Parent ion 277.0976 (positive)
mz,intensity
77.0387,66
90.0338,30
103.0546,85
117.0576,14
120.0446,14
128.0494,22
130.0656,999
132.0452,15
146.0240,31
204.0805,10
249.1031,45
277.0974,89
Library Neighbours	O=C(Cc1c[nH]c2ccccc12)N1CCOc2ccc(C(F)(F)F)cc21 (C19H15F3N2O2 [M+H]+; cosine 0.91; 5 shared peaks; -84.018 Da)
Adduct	[M+H-CH3OH]+
Neutral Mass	308.1161
Formula	C18H16N2O3
Class	Benzene and substituted derivatives
Smiles	COC(=O)c1ccccc1NC(=O)Cc1c[nH]c2ccccc12
Name	methyl 2-[2-(1H-indol-3-yl)acetamido]benzoate
Instrument	Bruker timsTOF Pro 2
Collision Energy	20/40/60 eV combined
Ccs	160.3
